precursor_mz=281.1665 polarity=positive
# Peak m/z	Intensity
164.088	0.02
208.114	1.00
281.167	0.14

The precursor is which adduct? [M+H]+. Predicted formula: C15H21FN2O2. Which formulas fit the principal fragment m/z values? 208.114 C12H15FNO+. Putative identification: 2-[2-(3-fluorophenyl)morpholin-4-yl]-N,N-dimethylpropanamide. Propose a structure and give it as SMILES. CC(C(=O)N(C)C)N1CCOC(c2cccc(F)c2)C1. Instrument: Bruker timsTOF Pro 2. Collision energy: 20 eV. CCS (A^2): 167.0.
